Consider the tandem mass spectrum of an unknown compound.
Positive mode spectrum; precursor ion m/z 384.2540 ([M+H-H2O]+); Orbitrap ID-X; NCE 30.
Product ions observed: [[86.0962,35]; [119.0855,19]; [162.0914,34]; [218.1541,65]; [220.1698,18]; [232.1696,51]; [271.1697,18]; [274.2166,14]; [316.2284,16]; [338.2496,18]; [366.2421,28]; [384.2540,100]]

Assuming [M+H-H2O]+, subtracting the adduct gives 384.2540 + 17.0033 = 401.2573 Da for the neutral.
17 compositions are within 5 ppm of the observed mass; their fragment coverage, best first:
C24H35NO4 +1.7 ppm, 100%
C17H35N7O2S 0.0 ppm, 94%
C19H36ClN5O2 +3.8 ppm, 94%
C18H36N5O3P +4.3 ppm, 89%
C24H35NO4 explains m/z 338.2496 as C23H32NO+, a fragment for which C17H35N7O2S has no subformula.
Formula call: C24H35NO4 | +1.7 ppm | RDBE 8
Formulas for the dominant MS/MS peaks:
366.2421 C24H32NO2+, loss of water (H2O)
338.2496 C23H32NO+, loss of formic acid (or H2O + CO) (CH2O2)
316.2284 C20H30NO2+, loss of C4H4O
274.2166 C18H28NO+, loss of C6H6O2
271.1697 C18H23O2+, loss of C6H11NO
86.0962 C5H12N+, loss of C19H22O3
Everything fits CC1=CC2C=C(C)C(C)C3C(CC(C)C)NC(=O)C23OC(=O)C=CCC(O)CC1, a C24H35NO4 molecule.
Identify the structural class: Organoheterocyclic compounds > Isoindoles and derivatives > Isoindolines
